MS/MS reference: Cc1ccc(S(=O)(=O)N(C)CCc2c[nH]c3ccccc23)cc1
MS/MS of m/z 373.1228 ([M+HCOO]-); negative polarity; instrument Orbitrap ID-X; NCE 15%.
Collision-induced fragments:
```text
mz 327.1162 abund 1.000
mz 44.9976 abund 0.838
mz 184.0429 abund 0.234
mz 305.1144 abund 0.049
```
